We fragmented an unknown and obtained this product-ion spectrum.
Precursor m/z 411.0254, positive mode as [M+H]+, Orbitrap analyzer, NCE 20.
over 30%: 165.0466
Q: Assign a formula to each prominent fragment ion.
165.0466 C10H10Cl+
Anyone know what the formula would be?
C19H17Cl3N2S
Double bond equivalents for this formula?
11
Tentative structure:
Clc1ccc(CCC(Cn2ccnc2)Sc2c(Cl)cccc2Cl)cc1
Give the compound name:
Butoconazole
